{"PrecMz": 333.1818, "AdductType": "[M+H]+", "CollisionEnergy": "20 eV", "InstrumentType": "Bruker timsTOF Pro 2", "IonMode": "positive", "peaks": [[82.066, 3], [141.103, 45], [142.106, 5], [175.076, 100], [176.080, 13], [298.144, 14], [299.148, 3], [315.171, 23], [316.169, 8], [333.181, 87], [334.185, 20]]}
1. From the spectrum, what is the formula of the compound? C18H24N2O4
2. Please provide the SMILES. CC1(C)COc2c(C(=O)N3CCCC(O)(CC(N)=O)C3)cccc21
